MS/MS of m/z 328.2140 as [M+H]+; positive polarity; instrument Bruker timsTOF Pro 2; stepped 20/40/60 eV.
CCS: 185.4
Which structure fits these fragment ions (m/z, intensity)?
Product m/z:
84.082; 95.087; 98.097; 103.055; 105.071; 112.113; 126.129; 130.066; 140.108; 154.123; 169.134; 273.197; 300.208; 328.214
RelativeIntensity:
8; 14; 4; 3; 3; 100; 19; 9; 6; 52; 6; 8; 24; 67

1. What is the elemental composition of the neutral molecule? C18H25N5O
2. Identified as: 1-(2-ethylpiperidin-1-yl)-2-{5-[(2-methylphenyl)methyl]-2H-1,2,3,4-tetrazol-2-yl}ethan-1-one
3. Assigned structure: CCC1CCCCN1C(=O)Cn1nnc(Cc2ccccc2C)n1
